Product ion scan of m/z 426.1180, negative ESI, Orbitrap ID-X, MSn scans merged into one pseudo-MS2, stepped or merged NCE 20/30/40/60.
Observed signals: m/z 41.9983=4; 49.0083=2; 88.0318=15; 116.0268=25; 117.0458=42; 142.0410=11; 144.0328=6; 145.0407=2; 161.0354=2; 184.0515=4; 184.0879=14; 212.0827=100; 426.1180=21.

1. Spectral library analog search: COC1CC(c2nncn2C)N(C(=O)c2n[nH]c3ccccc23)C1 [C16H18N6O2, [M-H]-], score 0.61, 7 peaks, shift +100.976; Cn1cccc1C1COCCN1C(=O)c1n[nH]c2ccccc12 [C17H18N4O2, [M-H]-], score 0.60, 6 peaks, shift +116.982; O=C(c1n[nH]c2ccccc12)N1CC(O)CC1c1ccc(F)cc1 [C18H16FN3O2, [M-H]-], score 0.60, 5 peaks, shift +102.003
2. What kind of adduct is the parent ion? [M-H]-
3. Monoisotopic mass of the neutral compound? 427.1256
4. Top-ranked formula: C21H16F3N5O2
5. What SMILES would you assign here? O=C(c1n[nH]c2ccccc12)N1CCCC1c1nc(-c2cccc(C(F)(F)F)c2)no1
6. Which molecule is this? 3-(2-{3-[3-(TRIFLUOROMETHYL)PHENYL]-1,2,4-OXADIAZOL-5-YL}PYRROLIDINE-1-CARBONYL)-1H-INDAZOLE
